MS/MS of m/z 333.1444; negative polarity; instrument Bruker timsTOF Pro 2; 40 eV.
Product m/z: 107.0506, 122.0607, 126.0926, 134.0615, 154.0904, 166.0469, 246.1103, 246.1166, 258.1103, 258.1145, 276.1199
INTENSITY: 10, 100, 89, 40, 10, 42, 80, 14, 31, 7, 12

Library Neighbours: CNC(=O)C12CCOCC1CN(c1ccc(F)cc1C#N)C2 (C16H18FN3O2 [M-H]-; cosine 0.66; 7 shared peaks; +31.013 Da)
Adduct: [M-H]-
Formula: C15H21F3N2O3
Fragments: 276.1199 C13H17F3NO2-, 258.1103 C13H15F3NO-, 134.0615 C8H8NO-, 126.0926 C7H12NO-, 122.0607 C7H8NO-
Smiles: CNC(=O)C12CCOCC1CN(C(=O)C1(C(F)(F)F)CCC1)C2
Name: (3aR,7aR)-N-methyl-2-[1-(trifluoromethyl)cyclobutanecarbonyl]-octahydropyrano[3,4-c]pyrrole-7a-carboxamide
